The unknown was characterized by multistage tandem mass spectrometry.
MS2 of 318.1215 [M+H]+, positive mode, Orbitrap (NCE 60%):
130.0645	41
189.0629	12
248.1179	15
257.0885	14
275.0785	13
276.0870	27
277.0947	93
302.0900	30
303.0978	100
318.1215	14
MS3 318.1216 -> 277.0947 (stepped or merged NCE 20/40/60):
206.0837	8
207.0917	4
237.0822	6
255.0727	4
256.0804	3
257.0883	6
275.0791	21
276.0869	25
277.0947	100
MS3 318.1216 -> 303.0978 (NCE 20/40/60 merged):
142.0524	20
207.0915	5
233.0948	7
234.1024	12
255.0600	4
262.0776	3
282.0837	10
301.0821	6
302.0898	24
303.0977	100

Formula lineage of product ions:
C17H15F3N3+ -(C2H3N)-> C15H12F3N2+
C17H15F3N3+ -(CH3)-> C16H12F3N3+
Q: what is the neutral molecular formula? C17H14F3N3. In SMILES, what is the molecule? Cc1nn2c(C(F)(F)F)c3c(nc2c1-c1ccccc1)CCC3.
